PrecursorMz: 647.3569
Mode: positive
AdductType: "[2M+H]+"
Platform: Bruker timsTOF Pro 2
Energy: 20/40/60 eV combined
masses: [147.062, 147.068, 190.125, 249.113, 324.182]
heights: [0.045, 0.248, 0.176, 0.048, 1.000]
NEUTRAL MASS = 323.1746
FORMULA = C18H21N5O
FRAGMENTS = 324.182 C18H22N5O+; 249.113 C15H13N4+; 147.068 C7H7N4+
NAME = 5-[methyl({[(2S,3S)-4-methyl-3-phenylmorpholin-2-yl]methyl})amino]pyrazine-2-carbonitrile
SMILES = CN(CC1OCCN(C)C1c1ccccc1)c1cnc(C#N)cn1
